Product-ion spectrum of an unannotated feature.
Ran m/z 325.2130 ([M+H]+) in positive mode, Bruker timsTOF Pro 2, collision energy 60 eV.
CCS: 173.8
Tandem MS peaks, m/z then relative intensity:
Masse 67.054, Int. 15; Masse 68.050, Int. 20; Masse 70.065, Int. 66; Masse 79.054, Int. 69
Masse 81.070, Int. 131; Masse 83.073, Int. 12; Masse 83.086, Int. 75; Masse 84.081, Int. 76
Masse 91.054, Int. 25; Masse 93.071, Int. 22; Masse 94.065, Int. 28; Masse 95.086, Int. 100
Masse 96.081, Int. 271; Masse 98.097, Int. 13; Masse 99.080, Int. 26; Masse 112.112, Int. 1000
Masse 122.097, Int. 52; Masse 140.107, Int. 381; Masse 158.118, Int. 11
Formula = C17H28N2O4
Groups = carboxylic acid, amide, lactam, piperidine
Smiles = O=C1CCCCCCN1CC(=O)N1CCCCC1CCC(=O)O
